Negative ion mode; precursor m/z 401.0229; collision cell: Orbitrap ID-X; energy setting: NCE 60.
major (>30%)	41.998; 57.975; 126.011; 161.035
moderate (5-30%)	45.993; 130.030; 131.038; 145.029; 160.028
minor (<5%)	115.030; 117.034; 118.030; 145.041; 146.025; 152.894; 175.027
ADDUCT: [M-H]-
CANDIDATE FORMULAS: C16H11ClN6O3S (0.0 ppm), C24H15ClS2 (-0.5 ppm), C9H18F3N2O6PS2 (+1.4 ppm), C9H15Cl2F3N4O6 (-4.7 ppm), C18H11FN2O6S (-5.0 ppm); 141 CHNOPSFCl formulas within 5 ppm
FORMULA: C16H11ClN6O3S
SMILES: c1cc([N+](=O)[O-])ccc1-c1[nH]n(C(N)=S)c(=O)c1N=Nc1cccc(Cl)c1
